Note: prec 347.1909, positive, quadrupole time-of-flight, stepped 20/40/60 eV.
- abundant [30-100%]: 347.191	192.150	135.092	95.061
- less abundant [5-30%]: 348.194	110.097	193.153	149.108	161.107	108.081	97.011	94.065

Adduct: [M+H]+
Neutral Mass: 346.1827
Precursor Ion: C18H27N4OS+
Fragments: 192.150 C11H18N3+, 135.092 C8H11N2+, 95.061 C5H7N2+
Formula: C18H26N4OS
Rdbe: 8
Groups: amide; tertiary amine; piperidine; thiophene; pyrazole
Name: N-methyl-N-{[(2R,3S)-1-methyl-2-(1-methyl-1H-pyrazol-4-yl)piperidin-3-yl]methyl}-2-(thiophen-2-yl)acetamide
Smiles: CN(CC1CCCN(C)C1c1cnn(C)c1)C(=O)Cc1cccs1
